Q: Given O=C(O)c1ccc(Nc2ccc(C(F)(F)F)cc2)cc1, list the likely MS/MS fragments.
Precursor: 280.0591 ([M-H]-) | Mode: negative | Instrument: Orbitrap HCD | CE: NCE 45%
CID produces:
strong (>30%): 236.0693 [C13H9F3N-]
medium (5-30%): 196.0566 [C13H7FN-] 216.0630 [C13H8F2N-] 280.0597 [C14H9F3NO2-]
weak (<5%): 214.0674 [C13H9FNO-]
